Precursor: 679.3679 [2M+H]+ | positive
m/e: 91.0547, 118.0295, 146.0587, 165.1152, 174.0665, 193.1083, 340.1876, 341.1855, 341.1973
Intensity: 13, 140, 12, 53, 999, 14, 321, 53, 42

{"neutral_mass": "339.1808", "formula": "C17H21N7O", "fragments": "340.1876 C17H22N7O+; 174.0665 C9H8N3O+; 165.1152 C8H13N4+", "smiles": "CCn1nnc2cc(C(=O)N3CCC(c4nncn4C)CC3)ccc21", "instrument": "Bruker timsTOF Pro 2", "collision_energy": "60 eV", "ccs": "257.3"}
